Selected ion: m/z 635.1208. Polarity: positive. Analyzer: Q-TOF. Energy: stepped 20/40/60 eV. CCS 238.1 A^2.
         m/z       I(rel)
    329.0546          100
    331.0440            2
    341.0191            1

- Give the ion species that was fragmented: [2M+Na]+
- Give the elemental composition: C12H13F3N2O2S
